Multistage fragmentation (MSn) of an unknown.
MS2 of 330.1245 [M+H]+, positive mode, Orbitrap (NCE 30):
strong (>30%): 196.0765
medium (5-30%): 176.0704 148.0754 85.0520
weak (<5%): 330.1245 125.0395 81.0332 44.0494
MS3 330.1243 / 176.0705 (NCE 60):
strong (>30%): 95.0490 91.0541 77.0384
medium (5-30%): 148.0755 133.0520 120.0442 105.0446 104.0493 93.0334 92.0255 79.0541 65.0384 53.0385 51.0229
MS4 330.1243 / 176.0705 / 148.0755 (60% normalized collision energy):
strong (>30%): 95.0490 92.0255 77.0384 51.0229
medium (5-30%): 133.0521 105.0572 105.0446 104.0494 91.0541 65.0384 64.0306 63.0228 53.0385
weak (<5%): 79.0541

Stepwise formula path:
C17H17FN3O3+, minus C7H7FN2O gives C10H10NO2+, minus CO gives C9H10NO+
1. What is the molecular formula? C17H16FN3O3
2. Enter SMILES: c1c(-c2ccoc2)cnn1CCNC(=O)COc1ccccc1F
